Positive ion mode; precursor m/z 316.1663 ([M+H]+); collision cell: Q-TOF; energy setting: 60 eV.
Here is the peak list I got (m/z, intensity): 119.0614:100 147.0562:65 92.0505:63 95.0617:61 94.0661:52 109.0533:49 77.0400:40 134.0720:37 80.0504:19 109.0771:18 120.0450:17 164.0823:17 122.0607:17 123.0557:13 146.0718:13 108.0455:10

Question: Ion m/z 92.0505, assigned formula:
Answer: C6H6N+
Question: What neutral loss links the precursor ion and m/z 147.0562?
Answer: C9H15NO2
Question: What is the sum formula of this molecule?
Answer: C17H21N3O3
Question: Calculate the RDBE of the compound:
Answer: 9
Question: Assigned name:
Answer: N-{4-[(5-cyclopropyl-1,2,4-oxadiazol-3-yl)methoxy]phenyl}pentanamide
Question: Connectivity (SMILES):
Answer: O=C(CCCC)Nc1ccc(OCc2noc(C3CC3)n2)cc1
